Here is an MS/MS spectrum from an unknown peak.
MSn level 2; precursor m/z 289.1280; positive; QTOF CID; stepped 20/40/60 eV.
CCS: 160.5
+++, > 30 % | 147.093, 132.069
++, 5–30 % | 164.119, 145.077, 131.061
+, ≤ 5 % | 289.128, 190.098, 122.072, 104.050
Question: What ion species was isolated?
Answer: [M+H]+
Question: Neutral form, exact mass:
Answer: 288.1198
Question: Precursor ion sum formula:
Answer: C12H16F3N4O+
Question: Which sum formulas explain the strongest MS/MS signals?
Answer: 190.098 C10H12N3O+; 164.119 C9H14N3+
Question: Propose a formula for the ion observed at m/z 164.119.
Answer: C9H14N3+
Question: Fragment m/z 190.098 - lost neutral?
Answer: C2H4F3N
Question: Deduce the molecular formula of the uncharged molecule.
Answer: C12H15F3N4O
Question: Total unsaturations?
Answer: 6
Question: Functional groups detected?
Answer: urea, pyrimidine, trifluoromethyl
Question: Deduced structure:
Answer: N(C(=O)NCC(F)(F)F)C(c1nccc(C)n1)C1CC1
